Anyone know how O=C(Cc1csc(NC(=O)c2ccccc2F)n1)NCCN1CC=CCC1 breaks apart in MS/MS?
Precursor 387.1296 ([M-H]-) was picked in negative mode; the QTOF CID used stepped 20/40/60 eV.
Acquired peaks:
**large (30-100%)** 387.1292	215.0289
**medium (5-30%)** 235.0350	173.0179	163.0319
**small (0-5%)** 214.0206	183.0561	182.0491	95.0298
CCS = 189.9
